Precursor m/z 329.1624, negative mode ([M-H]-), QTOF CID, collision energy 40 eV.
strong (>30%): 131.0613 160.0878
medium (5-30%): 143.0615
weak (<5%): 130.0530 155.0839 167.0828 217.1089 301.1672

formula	C17H22N4O3
groups	amide; lactam; alcohol; benzene ring; imidazole
smiles	O=C(CN1CCCCC(O)C1=O)NCCc1nc2ccccc2[nH]1
